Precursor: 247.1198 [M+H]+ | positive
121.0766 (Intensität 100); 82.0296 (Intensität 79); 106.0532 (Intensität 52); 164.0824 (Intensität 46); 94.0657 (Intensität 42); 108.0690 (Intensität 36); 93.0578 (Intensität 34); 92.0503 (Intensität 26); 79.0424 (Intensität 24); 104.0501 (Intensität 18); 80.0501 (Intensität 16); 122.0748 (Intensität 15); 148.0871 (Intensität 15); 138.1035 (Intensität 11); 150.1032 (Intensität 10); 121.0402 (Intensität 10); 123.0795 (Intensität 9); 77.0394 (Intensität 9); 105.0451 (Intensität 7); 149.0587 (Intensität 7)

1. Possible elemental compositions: C7H17F3N4S (-0.3 ppm), C12H14N4O2 (+3.4 ppm), C9H18ClF3N2 (+5.9 ppm); 11 CHNOPSFCl formulas within 10 ppm
2. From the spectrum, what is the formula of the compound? C12H14N4O2
3. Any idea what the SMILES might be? Cc1cc(C(=O)Nc2cccc(N(C)C)n2)on1
4. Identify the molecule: N-[6-(dimethylamino)pyridin-2-yl]-3-methyl-1,2-oxazole-5-carboxamide
5. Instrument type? Bruker timsTOF Pro 2
6. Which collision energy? 40 eV
